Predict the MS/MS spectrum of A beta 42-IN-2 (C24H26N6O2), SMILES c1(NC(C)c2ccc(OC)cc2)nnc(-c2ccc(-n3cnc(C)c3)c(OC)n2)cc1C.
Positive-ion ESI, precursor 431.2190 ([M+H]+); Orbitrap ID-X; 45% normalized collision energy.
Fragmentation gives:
- Tall (> 30 %): 135.0805; 214.0981; 253.1092; 267.1250; 268.1327; 297.1470
- Medium (5–30 %): 176.0823; 431.2206
